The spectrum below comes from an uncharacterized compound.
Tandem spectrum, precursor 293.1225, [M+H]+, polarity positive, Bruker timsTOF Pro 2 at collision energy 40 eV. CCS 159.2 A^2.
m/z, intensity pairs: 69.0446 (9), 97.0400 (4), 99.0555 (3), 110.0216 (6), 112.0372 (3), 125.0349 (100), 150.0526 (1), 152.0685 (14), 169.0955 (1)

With [M+H]+ as the ion type, we get M = 293.1225 - 1.0073 = 292.1152.
Taking C11H15F3N4O2 from the 26 candidates at 10 ppm (+1.8 ppm error, RDBE 5).
Candidate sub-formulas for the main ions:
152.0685 C6H9F3N+, loss of C5H7N3O2
125.0349 C5H5N2O2+, loss of C6H11F3N2
110.0216 C3H3F3N+, loss of C8H13N3O2
97.0400 C4H5N2O+, loss of C7H11F3N2O
69.0446 C3H5N2+, loss of C8H11F3N2O2
All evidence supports C11H15F3N4O2 with the connectivity Cn1cc(C(=O)NC2CCN(CC(F)(F)F)C2)[nH]c1=O.
Similar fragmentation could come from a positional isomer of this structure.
